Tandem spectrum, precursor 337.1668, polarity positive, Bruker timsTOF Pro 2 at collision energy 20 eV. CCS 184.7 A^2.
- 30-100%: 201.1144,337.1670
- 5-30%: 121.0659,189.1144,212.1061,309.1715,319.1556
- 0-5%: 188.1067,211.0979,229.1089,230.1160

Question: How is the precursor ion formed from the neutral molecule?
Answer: [M+H]+
Question: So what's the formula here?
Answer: C19H20N4O2
Question: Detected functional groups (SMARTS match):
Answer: amide, benzene ring
Question: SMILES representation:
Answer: CCc1n[nH]c(-c2ccccc2NC(=O)COc2ccc(C)cc2)n1
